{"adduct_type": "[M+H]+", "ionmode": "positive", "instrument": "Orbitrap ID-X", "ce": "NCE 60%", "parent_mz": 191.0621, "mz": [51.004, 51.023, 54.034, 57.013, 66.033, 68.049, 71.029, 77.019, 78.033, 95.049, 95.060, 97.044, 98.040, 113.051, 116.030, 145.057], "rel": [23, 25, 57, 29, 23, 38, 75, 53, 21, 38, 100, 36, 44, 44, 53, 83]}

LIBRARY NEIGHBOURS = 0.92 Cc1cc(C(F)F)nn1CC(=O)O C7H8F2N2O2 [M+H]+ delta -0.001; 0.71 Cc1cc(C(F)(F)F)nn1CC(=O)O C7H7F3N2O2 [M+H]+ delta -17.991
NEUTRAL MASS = 190.0554
FORMULA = C7H8F2N2O2
FRAGMENTS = 145.057 C6H7F2N2+; 116.030 C5H4F2N+; 113.051 C5H6FN2+; 98.040 C5H5FN+; 95.060 C5H7N2+; 78.033 C5H4N+; 66.033 C4H4N+; 51.004 CHF2+
NEUTRAL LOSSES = CH2O2 (formic acid (or H2O + CO)) to 145.057
RDBE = 4
SMILES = Cc1cc(C(F)F)n(CC(=O)O)n1
